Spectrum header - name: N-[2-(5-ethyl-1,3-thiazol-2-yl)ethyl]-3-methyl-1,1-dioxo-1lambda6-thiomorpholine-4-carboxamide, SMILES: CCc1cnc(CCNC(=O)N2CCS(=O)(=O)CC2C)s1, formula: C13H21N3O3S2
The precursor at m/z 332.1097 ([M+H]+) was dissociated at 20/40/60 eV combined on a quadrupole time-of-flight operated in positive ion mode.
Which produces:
    183.0595=1.000 <C8H11N2OS+>
    140.0535=0.391 <C7H10NS+>
    125.0299=0.071 <C6H7NS+>
    87.0271=0.048 <C4H7S+>
    127.0456=0.042 <C6H9NS+>
    332.1104=0.034 <C13H22N3O3S2+>
    112.0220=0.028 <C5H6NS+>
Collision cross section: 171.1
